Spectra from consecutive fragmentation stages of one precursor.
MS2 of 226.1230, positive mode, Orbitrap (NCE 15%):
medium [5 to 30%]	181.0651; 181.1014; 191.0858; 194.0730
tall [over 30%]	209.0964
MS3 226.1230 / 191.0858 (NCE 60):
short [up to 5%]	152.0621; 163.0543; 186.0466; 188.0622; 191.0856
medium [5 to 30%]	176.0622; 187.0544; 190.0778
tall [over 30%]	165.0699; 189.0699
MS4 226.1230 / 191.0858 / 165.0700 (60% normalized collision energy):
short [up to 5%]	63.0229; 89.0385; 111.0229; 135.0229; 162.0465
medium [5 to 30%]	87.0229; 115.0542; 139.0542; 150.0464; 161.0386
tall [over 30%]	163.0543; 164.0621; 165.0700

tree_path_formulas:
C15H16NO+, minus H5NO gives C15H11+, minus C2H2 gives C13H9+
ADDUCT: [M+H]+
FORMULA: C15H15NO
SMILES: NC1CC1c1ccc(-c2cccc(O)c2)cc1
NAME: OG-L002
